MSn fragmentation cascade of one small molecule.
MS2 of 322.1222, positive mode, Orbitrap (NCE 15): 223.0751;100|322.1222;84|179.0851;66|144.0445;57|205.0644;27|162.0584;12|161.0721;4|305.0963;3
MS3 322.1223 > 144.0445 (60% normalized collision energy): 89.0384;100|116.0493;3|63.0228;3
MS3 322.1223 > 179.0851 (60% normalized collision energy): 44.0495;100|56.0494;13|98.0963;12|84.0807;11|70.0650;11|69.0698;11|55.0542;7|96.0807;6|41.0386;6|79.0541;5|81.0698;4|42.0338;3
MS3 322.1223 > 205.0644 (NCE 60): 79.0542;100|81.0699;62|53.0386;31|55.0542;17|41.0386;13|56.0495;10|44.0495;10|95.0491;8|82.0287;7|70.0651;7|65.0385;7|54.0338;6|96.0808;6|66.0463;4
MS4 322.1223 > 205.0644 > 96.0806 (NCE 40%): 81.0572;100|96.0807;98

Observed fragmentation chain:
C15H20N3O3S+ -(C6H14N2O2S)-> C9H6NO+
C15H20N3O3S+ -(C9H5NO)-> C6H15N2O2S+
C15H20N3O3S+ -(C8H7N)-> C7H13N2O3S+ -(CH3NO3S)-> C6H10N+
What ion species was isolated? [M+H]+
Formula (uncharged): C15H19N3O3S
2D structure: NS(=O)(=O)CC1CCCN(C(=O)c2cc3ccccc3[nH]2)C1
